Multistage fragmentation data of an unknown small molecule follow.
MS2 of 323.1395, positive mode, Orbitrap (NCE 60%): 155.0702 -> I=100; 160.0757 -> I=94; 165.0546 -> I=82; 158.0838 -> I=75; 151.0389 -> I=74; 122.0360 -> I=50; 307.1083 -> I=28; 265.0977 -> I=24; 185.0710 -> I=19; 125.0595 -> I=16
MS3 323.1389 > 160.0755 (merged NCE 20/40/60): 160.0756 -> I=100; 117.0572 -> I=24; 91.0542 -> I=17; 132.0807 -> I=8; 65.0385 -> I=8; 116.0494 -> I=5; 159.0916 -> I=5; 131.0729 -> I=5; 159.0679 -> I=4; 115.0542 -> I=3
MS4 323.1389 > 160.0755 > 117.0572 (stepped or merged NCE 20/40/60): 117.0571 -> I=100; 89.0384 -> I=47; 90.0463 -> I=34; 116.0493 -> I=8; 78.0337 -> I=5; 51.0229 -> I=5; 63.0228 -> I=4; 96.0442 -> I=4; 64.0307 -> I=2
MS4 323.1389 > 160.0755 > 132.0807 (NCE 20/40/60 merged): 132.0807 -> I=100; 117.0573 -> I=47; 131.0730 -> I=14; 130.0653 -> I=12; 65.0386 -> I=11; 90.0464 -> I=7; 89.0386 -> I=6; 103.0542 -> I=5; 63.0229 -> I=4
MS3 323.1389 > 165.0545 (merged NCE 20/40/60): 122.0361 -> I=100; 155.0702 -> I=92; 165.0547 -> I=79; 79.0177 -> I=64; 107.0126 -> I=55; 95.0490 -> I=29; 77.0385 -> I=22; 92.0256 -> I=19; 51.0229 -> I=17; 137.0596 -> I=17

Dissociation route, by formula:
C19H19N2O3+ -(C10H10N2)-> C9H9O3+
Adduct: [M+H]+
Formula: C19H18N2O3
Smiles: c1cc(C)nc2cccc(NC(=O)c3cc(OC)cc(OC)c3)c12
